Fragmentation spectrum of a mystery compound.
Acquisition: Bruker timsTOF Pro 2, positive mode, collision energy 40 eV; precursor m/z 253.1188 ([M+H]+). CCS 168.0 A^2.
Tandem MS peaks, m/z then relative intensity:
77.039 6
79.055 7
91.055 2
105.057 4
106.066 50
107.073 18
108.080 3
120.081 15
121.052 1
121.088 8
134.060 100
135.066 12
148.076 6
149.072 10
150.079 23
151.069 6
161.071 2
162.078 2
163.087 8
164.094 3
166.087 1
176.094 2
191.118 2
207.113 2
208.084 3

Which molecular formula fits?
C12H16N2O4
Best-matching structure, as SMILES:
OC(=O)C(CO)NC(=O)c1cccc(N(C)C)c1
